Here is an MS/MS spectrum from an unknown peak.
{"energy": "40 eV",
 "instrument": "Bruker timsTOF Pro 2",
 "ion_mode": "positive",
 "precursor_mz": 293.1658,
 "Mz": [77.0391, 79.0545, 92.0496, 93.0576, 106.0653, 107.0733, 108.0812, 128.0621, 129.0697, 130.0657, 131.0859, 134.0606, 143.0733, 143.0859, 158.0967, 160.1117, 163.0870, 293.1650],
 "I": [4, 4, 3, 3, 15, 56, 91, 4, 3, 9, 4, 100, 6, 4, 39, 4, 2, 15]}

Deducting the [M+H]+ adduct from the precursor gives 293.1658 - 1.0073 = 292.1585 Da.
Candidate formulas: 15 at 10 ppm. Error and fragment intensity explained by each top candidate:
C16H21FN2O2 -0.6 ppm, 100%
C11H22ClFN6 +2.3 ppm, 76%
C19H20N2O +3.3 ppm, 100%
C16H24N2OS -8.3 ppm, 100%
C12H17FN8 +8.6 ppm, 71%
Fragment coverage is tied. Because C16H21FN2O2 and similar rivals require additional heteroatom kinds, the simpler C19H20N2O is chosen (+3.3 ppm; RDBE 11).
Formulas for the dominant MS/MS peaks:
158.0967 C11H12N+, loss of C8H9NO
134.0606 C8H8NO+, loss of C11H13N
108.0812 C7H10N+, loss of C12H11NO
107.0733 C7H9N+, loss of C12H12NO
106.0653 C7H8N+, loss of C12H13NO
Pieces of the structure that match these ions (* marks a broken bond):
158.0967 *N1Cc2ccccc2C2(CC2)C1
134.0606 *C(=O)Cc1ccc(C)nc1
108.0812 *Cc1ccc(C)nc1
107.0733 *Cc1ccc(C)nc1
Confirmed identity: 1-{2',3'-dihydro-1'H-spiro[cyclopropane-1,4'-isoquinolin]-2'-yl}-2-(6-methylpyridin-3-yl)ethan-1-one, C19H20N2O, c12ccccc1CN(C(=O)Cc1ccc(C)nc1)CC21CC1
